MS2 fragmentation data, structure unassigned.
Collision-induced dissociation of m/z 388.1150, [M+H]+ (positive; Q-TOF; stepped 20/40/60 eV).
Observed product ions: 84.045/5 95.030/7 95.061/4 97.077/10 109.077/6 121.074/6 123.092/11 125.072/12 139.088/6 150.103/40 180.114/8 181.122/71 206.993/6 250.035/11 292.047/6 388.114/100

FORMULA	C16H19F2N3O4S
SMILES	CCn1cc(C2CN(S(=O)(=O)c3ccccc3OC(F)F)CCO2)cn1
